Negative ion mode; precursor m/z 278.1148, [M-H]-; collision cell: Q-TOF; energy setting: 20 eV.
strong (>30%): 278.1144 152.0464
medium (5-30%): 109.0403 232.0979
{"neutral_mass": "279.1219", "candidate_formulas": "C13H17N3O4 (+0.6 ppm), C11H22NO5P (-5.3 ppm), C13H20ClF2NO (+6.9 ppm), C11H16F3N3O2 (+9.4 ppm); 17 CHNOPSFCl formulas within 10 ppm", "formula": "C13H17N3O4", "fragments": "152.0464 C6H6N3O2-, 109.0403 C5H5N2O-", "rdbe": "7", "smiles": "Cn1nc(C(=O)NCC(C(=O)O)C2CCC2)ccc1=O"}
